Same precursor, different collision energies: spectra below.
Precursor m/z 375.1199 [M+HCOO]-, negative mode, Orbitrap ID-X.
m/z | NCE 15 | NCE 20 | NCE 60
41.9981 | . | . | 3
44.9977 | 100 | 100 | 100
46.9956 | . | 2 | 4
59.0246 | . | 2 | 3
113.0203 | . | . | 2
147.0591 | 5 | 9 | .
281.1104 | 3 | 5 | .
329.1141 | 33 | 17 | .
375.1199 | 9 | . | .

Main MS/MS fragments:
329.1141 C15H19F2N2O2S-
Molecular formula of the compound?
C15H20F2N2O2S
Structure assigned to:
rac-1-[(2R,3S)-2-(3,4-difluorophenyl)oxolan-3-yl]-3-[1-(methylsulfanyl)propan-2-yl]urea
Structure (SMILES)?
CSCC(C)NC(=O)NC1CCOC1c1ccc(F)c(F)c1
